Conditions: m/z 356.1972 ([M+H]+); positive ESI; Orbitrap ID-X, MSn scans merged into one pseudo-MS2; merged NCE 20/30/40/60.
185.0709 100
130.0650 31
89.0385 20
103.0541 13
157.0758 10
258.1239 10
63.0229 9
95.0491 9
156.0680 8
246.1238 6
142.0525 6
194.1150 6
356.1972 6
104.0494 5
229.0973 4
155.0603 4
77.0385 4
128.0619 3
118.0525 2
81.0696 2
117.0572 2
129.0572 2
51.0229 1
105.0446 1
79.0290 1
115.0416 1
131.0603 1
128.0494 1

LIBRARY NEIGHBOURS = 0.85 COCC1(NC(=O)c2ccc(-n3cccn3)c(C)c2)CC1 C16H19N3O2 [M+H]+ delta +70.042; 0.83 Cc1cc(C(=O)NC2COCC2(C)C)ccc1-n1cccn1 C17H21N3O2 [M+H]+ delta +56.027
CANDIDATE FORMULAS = C20H25N3O3 (+0.9 ppm), C10H23F2N9O3 (+2.1 ppm), C17H29ClF3NO (+2.7 ppm), C16H29F3NO2P (+3.2 ppm), C15H25F4N3O2 (+4.6 ppm); 21 CHNOPSFCl formulas within 5 ppm
FORMULA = C20H25N3O3
FRAGMENTS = 185.0709 C11H9N2O+, 130.0650 C9H8N+, 89.0385 C7H5+
GROUPS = amide; benzene ring; pyrazole
SMILES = c1(C)cc(C(=O)N2CCOC3(CCOCC3)CC2)ccc1-n1cccn1
